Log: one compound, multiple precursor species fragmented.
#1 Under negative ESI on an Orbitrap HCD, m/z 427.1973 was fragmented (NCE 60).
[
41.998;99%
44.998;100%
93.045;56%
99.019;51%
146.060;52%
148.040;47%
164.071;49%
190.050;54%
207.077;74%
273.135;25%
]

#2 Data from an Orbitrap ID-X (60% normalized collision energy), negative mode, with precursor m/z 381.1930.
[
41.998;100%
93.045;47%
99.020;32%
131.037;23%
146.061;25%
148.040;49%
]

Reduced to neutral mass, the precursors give 382.1991 from 427.1973 as [M+HCOO]-; 382.2003 from 381.1930 as [M-H]-.
1. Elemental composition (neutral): C21H26N4O3
2. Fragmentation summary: from the [M-H]- precursor, 148.040 C8H6NO2-; 146.061 C9H8NO-; 99.020 C3H3N2O2-; 93.045 C5H5N2-; 41.998 CNO-
3. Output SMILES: COc1cccc(C(=O)NCC(=O)NCC2CCN(c3ccncc3)CC2)c1
